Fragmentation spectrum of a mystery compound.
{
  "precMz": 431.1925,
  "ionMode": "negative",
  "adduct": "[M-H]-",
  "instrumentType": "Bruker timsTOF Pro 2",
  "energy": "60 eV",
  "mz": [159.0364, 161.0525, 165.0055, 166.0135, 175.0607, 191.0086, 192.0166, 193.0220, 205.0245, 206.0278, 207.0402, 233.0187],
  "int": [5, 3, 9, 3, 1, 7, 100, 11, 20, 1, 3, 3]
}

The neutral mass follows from [M-H]- as 431.1925 + 1.0073 = 432.1998 Da.
Accurate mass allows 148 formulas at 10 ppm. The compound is C22H29FN4O2S (+0.6 ppm, 10 rings plus double bonds).
With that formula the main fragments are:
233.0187 C11H6FN2OS-, loss of C11H22N2O
205.0245 C10H6FN2S-, loss of C12H22N2O2
192.0166 C9H5FN2S-, loss of C13H23N2O2
191.0086 C9H4FN2S-, loss of C13H24N2O2
159.0364 C9H4FN2-, loss of C13H24N2O2S
Annotated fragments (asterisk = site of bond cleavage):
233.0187 *C(=O)CSc1ncc(-c2ccc(F)cc2)[nH]1
205.0245 *CSc1ncc(-c2ccc(F)cc2)[nH]1
192.0166 *Sc1ncc(-c2ccc(F)cc2)[nH]1
191.0086 *Sc1ncc(-c2ccc(F)cc2)[nH]1
Matched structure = 2-{[5-(4-fluorophenyl)-1H-imidazol-2-yl]sulfanyl}-N-{[1-(morpholin-4-yl)cyclohexyl]methyl}acetamide, C22H29FN4O2S, O=C(CSc1ncc(-c2ccc(F)cc2)[nH]1)NCC1(N2CCOCC2)CCCCC1
